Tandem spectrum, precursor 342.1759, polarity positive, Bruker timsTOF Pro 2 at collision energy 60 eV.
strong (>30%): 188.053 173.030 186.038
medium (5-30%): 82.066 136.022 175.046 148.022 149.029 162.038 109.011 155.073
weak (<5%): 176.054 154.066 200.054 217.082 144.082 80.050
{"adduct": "[M+H]+", "neutral_mass": "341.1674", "precursor_ion": "C18H24N5S+", "fragments": "188.053 C11H10NS+, 186.038 C11H8NS+, 173.030 C10H7NS+, 136.022 C7H6NS+, 82.066 C5H8N+", "formula": "C18H23N5S", "rdbe": "10", "groups": "tertiary amine, benzene ring, pyrrolidine, thiazole", "smiles": "CC(C)Cn1ncnc1CN1CCCC1c1nc2ccccc2s1"}
